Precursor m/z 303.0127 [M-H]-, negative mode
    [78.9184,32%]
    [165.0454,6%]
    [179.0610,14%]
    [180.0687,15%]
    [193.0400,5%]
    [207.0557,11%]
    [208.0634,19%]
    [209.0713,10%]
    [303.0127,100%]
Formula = C14H13BrN2O
Smiles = CC(C)(C)c1cc(C=C(C#N)C#N)cc(Br)c1O
Instrument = Orbitrap ID-X
Collision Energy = merged NCE 20/45/60
